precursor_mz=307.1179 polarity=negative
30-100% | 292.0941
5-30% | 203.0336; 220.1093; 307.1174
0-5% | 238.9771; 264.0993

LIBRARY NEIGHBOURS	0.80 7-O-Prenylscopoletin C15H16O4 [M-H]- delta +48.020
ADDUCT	[M-H]-
FORMULA	C16H20O6
SMILES	COCCOCCc1c(C)c2cc(OC)c(O)cc2oc1=O
INSTRUMENT	Orbitrap ID-X
COLLISION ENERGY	NCE 30
